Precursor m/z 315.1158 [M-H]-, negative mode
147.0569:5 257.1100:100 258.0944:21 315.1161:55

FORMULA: C17H17FN2O3
SMILES: Cc1cc(C(=O)NCc2cccc(OCC(N)=O)c2)ccc1F
INSTRUMENT: Bruker timsTOF Pro 2
COLLISION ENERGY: 20 eV
CCS: 174.5
